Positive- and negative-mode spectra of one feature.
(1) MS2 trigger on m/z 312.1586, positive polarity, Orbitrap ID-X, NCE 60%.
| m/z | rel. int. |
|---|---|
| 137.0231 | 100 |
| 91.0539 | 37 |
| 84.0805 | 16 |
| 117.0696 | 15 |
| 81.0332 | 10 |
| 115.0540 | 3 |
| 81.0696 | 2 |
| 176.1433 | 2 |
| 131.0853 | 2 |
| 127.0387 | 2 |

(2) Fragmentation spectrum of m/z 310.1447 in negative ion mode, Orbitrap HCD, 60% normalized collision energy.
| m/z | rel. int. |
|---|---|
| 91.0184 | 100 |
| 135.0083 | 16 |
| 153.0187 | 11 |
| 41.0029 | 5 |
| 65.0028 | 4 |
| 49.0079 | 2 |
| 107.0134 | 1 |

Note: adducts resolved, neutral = 311.1513 from 312.1586 as [M+H]+; 311.1520 from 310.1447 as [M-H]-.
formula: C19H21NO3
fragments: from the [M-H]- precursor, 135.0083 C7H3O3-, 91.0184 C6H3O-, 65.0028 C4HO-, 41.0029 C2HO-
smiles: C1(Cc2ccccc2)CCCCN1C(=O)c1ccc(O)cc1O
